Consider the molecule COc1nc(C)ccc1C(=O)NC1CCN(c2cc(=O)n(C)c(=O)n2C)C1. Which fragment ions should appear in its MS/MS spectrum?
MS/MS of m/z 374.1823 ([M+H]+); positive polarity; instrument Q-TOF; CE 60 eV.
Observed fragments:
150.0559 <100> "C8H8NO2+"; 92.0502 <55> "C6H6N+";
120.0458 <25> "C7H6NO+"; 94.0657 <15> "C6H8N+";
122.0606 <6> "C7H8NO+"; 151.0876 <6> "C8H11N2O+";
82.0295 <6> "C4H4NO+"; 182.0937 <5> "C8H12N3O2+";
149.0717 <5> "C8H9N2O+"; 136.0401 <3> "C7H6NO2+";
136.0764 <3>; 168.0783 <3> "C7H10N3O2+";
163.0875 <3> "C9H11N2O+"; 107.0374 <3>;
208.1084 <2> "C10H14N3O2+"; 109.0768 <2> "C6H9N2+"
CCS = 193.3
